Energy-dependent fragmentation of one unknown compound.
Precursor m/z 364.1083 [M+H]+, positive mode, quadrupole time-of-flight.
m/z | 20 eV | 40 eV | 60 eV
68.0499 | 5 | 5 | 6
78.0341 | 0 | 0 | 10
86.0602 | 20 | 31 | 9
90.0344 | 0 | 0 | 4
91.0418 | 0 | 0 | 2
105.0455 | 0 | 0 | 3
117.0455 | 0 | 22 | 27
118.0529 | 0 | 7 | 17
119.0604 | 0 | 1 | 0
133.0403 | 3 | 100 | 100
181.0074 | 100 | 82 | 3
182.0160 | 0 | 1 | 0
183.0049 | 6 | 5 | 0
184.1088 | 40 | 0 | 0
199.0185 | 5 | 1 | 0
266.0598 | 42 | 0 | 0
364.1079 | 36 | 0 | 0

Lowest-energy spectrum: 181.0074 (C7H5N2O2S+) on top. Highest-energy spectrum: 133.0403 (C7H5N2O+) on top.
Main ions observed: 266.0598 C11H12N3O3S+, 184.1088 C8H14N3O2+, 181.0074 C7H5N2O2S+, 133.0403 C7H5N2O+, 118.0529 C7H6N2+, 117.0455 C7H5N2+, 86.0602 C4H8NO+
What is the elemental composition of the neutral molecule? C15H17N5O4S
Tentative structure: CCc1noc(C2CC(O)CN2S(=O)(=O)c2c[nH]c3ncccc23)n1
Any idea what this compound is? (3S,5R)-5-(3-ethyl-1,2,4-oxadiazol-5-yl)-1-{1H-pyrrolo[2,3-b]pyridine-3-sulfonyl}pyrrolidin-3-ol
